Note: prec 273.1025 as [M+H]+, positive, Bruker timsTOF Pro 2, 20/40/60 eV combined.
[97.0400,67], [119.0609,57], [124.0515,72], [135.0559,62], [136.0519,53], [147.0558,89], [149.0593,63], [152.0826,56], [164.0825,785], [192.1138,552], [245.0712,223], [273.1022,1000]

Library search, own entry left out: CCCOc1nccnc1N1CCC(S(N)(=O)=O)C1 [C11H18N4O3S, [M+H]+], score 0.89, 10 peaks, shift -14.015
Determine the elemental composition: C10H16N4O3S
What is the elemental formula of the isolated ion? C10H17N4O3S+
Peak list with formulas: 245.0712 C8H13N4O3S+, 192.1138 C10H14N3O+, 164.0825 C8H10N3O+
Determine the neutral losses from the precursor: C2H4 (ethylene) to 245.0712
Functional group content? sulfonamide, pyrrolidine
Enter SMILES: CCOc1nccnc1N1CCC(S(N)(=O)=O)C1
